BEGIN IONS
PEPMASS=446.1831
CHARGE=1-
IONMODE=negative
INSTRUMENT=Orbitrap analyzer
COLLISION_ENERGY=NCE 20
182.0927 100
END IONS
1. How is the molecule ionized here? [M-H]-
2. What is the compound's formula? C24H25N5O4
3. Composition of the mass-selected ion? C24H24N5O4-
4. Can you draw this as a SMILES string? CN1C(=O)NC2(CCN(C(=O)Nc3cccc(C(=O)N4CCc5ccccc54)c3)CC2)C1=O
